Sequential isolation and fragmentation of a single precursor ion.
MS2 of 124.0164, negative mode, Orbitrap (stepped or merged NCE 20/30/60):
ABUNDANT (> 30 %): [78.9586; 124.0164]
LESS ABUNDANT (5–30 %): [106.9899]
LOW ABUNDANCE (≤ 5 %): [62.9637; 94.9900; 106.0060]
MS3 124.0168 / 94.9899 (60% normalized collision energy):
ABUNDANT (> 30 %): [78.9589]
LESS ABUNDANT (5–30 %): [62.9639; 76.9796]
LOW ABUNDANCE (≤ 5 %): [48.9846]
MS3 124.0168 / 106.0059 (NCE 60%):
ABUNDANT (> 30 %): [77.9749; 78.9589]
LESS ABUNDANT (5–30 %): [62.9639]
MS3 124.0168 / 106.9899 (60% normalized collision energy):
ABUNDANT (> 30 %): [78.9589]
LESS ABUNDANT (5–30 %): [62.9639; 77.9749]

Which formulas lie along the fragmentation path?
C2H7NO3P-, minus CH3N gives CH4O3P-
C2H7NO3P-, minus H2O gives C2H5NO2P-
C2H7NO3P-, minus H3N gives C2H4O3P-
adduct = [M-H]-
formula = C2H8NO3P
name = (2-Aminoethyl)phosphonic acid
smiles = NCCP(=O)(O)O
